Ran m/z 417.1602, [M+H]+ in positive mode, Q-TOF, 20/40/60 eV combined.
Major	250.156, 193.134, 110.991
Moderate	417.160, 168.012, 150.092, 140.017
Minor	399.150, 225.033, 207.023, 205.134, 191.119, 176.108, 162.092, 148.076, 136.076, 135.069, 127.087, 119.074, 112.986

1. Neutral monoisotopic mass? 416.1518
2. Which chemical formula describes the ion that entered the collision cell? C20H25N4O4S+
3. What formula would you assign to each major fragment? 250.156 C13H20N3O2+, 193.134 C11H17N2O+, 110.991 C5H3OS+
4. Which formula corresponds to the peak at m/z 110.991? C5H3OS+
5. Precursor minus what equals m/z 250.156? C7H5NO2S
6. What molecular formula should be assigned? C20H24N4O4S
7. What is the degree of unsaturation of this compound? 11
8. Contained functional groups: amide, methoxy, aniline nitrogen, benzene ring, piperazine, thiophene
9. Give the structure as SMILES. O=C(CNC(=O)CNC(=O)c1cccs1)N1CCN(c2cccc(OC)c2)CC1
